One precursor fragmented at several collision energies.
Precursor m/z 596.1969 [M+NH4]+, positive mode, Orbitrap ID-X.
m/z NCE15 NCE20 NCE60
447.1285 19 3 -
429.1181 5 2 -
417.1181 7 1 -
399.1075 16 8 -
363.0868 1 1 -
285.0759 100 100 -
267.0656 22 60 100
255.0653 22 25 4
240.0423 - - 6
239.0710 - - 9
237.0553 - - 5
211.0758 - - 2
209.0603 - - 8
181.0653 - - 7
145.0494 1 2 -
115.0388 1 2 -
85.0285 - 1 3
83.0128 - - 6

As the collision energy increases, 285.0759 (C16H13O5+) gives way to 267.0656 (C16H11O4+) as the dominant ion.
Question: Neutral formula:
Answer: C27H30O14
Question: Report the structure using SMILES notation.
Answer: COc1c(CO)c(OC2OC(COC3OCC(O)C(O)C3O)C(O)C(O)C2O)cc2c1C(=O)c1ccccc1C2=O
Question: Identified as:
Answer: damnacanthol-3-O-beta-primeveroside
